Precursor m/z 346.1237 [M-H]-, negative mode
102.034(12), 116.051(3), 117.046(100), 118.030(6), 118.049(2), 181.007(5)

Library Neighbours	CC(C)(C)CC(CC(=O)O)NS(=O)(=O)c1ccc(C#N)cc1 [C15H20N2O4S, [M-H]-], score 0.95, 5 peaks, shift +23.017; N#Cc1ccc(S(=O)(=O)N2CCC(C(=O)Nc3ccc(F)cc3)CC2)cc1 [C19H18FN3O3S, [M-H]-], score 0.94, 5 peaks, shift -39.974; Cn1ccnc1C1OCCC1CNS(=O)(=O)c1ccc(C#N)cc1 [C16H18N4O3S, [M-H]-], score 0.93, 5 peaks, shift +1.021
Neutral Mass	347.1304
Formula	C17H21N3O3S
Smiles	C=CCNC(=O)C1(NS(=O)(=O)c2ccc(C#N)cc2)CCCCC1
Instrument	Bruker timsTOF Pro 2
Collision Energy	60 eV
Ccs	180.6
